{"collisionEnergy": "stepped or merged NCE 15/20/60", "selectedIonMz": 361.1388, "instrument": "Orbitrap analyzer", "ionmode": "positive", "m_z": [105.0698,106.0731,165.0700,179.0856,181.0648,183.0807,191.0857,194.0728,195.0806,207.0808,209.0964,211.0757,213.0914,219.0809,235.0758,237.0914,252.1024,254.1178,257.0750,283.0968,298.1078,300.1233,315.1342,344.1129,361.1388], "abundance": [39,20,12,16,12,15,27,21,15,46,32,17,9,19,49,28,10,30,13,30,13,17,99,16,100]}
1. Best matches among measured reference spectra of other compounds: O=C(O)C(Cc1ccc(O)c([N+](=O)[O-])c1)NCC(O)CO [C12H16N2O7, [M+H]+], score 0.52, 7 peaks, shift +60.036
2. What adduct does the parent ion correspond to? [M+H]+
3. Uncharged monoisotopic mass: 360.1321
4. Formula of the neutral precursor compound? C18H20N2O6
5. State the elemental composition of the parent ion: C18H21N2O6+
6. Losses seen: CH2O2 (formic acid (or H2O + CO)) to 315.1342
7. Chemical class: Organic acids and derivatives > Carboxylic acids and derivatives > Amino acids, peptides, and analogues
8. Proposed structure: NC(Cc1ccc(O)c(-c2cc(CC(N)C(=O)O)ccc2O)c1)C(=O)O
9. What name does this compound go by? L,L-dityrosine
